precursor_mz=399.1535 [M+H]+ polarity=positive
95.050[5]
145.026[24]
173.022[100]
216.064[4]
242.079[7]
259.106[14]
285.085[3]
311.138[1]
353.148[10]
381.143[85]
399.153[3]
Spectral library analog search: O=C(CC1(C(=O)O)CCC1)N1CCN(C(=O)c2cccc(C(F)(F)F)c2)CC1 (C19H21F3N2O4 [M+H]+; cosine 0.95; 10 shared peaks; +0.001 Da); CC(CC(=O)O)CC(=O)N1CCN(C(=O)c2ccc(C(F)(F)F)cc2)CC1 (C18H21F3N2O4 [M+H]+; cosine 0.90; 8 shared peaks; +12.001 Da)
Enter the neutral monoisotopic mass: 398.1453
Deduce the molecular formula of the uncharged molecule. C19H21F3N2O4
Ion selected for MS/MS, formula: C19H22F3N2O4+
Exercise: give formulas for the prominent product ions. 381.143 C19H20F3N2O3+, 173.022 C8H4F3O+, 145.026 C7H4F3+
What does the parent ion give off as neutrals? H2O (water) to 381.143
SMILES: O=C(CC1(C(=O)O)CCC1)N1CCN(C(=O)c2ccc(C(F)(F)F)cc2)CC1
What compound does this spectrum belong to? 1-(2-oxo-2-{4-[4-(trifluoromethyl)benzoyl]piperazin-1-yl}ethyl)cyclobutane-1-carboxylic acid
Instrument: Bruker timsTOF Pro 2
CE: 20/40/60 eV combined
Collision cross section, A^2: 195.8
